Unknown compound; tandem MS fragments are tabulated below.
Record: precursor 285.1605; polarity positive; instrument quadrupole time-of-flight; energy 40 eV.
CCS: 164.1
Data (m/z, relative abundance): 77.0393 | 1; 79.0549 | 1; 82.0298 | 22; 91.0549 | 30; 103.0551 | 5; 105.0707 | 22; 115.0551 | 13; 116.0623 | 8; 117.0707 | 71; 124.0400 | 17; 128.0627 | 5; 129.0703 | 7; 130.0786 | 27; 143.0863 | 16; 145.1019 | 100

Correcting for [M+H]+, the parent compound comes out at 285.1605 - 1.0073 = 284.1532 Da.
For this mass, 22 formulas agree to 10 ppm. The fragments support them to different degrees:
C14H21FN2O3 -1.4 ppm, 88%
C17H20N2O2 +2.6 ppm, 100%
C7H18F2N8O2 +4.0 ppm, 78%
C10H17FN8O +8.1 ppm, 95%
C14H24N2O2S -9.2 ppm, 88%
The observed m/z 124.0400 matches C6H6NO2+, which is contained in C17H20N2O2 and absent from C10H17FN8O.
Given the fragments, C17H20N2O2 is the most plausible formula (+2.6 ppm; RDBE 9).
Main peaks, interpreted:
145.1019 C11H13+, loss of C6H8N2O2
130.0786 C10H10+, loss of C7H11N2O2
124.0400 C6H6NO2+, loss of C11H15N
117.0707 C9H9+, loss of C8H12N2O2
105.0707 C8H9+, loss of C9H12N2O2
91.0549 C7H7+, loss of C10H14N2O2; benzyl/tropylium
82.0298 C4H4NO+, loss of C13H17NO
Annotation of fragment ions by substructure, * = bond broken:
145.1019 *CC1CCCc2ccccc21
130.0786 *C1CCCc2ccccc21
124.0400 *C(=O)c1c(C)noc1C
117.0707 *CCCc1ccccc1*
Final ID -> Cc1noc(C)c1C(=O)NCC1CCCc2ccccc21 | C17H20N2O2
